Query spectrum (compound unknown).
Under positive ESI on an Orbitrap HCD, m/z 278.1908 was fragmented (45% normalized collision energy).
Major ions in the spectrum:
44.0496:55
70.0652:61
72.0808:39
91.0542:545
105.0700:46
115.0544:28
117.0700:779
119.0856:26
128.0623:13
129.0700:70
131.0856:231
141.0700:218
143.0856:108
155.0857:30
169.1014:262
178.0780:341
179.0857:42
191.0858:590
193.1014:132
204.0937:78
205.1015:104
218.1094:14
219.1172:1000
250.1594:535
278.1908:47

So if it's [M+H]+, the molecule itself is 278.1908 - 1.0073 = 277.1835 Da.
5 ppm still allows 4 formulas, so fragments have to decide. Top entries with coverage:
C20H23N +1.7 ppm, 100%
C17H24FNO -2.4 ppm, 37%
C10H21F2N7 +3.2 ppm, 61%
C12H27N3O2S +4.1 ppm, 3%
The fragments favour C20H23N (+1.7 ppm; RDBE 10).
Formulas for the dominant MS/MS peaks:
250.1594 C18H20N+, loss of ethylene (C2H4)
219.1172 C17H15+, loss of C3H9N
191.0858 C15H11+, loss of C5H13N
178.0780 C14H10+, loss of C6H14N
169.1014 C13H13+, loss of C7H11N
141.0700 C11H9+, loss of C9H15N
131.0856 C10H11+, loss of C10H13N
117.0700 C9H9+, loss of C11H15N
91.0542 C7H7+, loss of C13H17N; benzyl/tropylium
Suggested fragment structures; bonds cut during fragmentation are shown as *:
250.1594 *C1c2ccccc2C(*)(CCCNC)c2ccccc21
219.1172 *CC12CCC(c3ccccc31)c1ccccc12
Class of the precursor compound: Anthracenes
The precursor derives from maprotiline (C20H23N), SMILES CNCCCC12CCC(c3ccccc31)c1ccccc12.
